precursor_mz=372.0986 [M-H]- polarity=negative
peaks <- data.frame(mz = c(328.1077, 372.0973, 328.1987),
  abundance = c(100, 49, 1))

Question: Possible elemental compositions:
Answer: C21H15N3O4 (-1.0 ppm), C15H16N7O3P (+1.7 ppm), C14H15N9O2S (-2.9 ppm); 60 CHNOPSFCl formulas within 5 ppm
Question: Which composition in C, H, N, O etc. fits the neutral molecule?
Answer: C21H15N3O4
Question: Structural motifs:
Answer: carboxylic acid; phenol; benzene ring
Question: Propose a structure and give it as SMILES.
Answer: O=C(O)c1ccc(-n2nc(-c3ccccc3O)nc2-c2ccccc2O)cc1
Question: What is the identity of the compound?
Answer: Deferasirox
Question: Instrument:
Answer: Orbitrap ID-X
Question: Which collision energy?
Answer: NCE 20%
